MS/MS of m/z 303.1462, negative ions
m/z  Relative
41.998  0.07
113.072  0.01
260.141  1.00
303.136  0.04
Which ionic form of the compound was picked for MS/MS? [M-H]-. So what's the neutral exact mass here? 304.1535. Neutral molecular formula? C15H20N4O3. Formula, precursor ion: C15H19N4O3-. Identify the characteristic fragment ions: 41.998 = cyanate. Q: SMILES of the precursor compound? Cc1ccc(N2CCC(NC(=O)C(C)NC(N)=O)C2=O)cc1. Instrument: Orbitrap ID-X. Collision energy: NCE 20.
